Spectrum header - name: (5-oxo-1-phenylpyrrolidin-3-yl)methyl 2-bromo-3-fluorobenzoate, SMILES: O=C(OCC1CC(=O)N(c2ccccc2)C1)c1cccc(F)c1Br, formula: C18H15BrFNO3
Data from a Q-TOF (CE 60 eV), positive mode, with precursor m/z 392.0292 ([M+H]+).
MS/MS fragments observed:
dominant: [106.0656, 172.9402, 200.9387]
intermediate: [77.0390, 94.0219, 104.0501, 118.0657, 120.0814, 130.0655, 131.0729, 132.0446, 146.0970]
Collision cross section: 175.2
